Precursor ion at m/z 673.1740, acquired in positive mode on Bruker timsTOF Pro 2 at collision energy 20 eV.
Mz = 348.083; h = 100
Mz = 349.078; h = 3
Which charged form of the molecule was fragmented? [2M+Na]+
Suggest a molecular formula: C16H14F3NO3
What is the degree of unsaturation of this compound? 9
